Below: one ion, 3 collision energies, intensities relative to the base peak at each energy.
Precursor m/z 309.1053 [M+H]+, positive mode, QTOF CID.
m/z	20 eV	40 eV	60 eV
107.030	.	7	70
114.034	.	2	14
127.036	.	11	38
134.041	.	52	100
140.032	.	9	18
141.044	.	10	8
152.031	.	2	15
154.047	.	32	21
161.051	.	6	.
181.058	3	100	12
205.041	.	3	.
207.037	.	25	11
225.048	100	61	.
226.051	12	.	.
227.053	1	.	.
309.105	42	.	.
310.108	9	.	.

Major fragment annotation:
225.048 C10H7F2N2O2+; 207.037 C10H5F2N2O+; 181.058 C9H7F2N2+
Anyone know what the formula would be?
C15H14F2N2O3
Structure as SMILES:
C1CC(OC(=O)c2c[nH]nc2-c2c(F)cccc2F)CCO1
